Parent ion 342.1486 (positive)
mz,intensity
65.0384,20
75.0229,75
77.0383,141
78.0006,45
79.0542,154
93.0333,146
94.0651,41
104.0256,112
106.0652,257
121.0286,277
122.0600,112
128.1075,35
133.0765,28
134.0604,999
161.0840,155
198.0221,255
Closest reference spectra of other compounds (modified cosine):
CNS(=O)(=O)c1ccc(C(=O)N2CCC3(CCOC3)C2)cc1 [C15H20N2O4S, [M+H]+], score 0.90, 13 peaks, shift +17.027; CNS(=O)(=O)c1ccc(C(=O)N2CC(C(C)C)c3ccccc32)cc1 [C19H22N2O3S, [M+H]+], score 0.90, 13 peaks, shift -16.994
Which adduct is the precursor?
[M+H]+
Which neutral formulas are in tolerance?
C15H23N3O4S (+1.2 ppm), C9H24N7O3PS (+4.2 ppm), C15H23F4NOS (-6.8 ppm); 52 CHNOPSFCl formulas within 10 ppm
Give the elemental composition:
C15H23N3O4S
Q: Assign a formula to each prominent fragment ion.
198.0221 C8H8NO3S+; 161.0840 C10H11NO+; 79.0542 C6H7+
Any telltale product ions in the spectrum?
77.0383 = phenyl
Translate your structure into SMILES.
C(=O)(NC(C)CN1CCOCC1)c1ccc(S(=O)(=O)NC)cc1
MS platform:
Bruker timsTOF Pro 2
CE:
60 eV
Collision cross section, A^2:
186.4
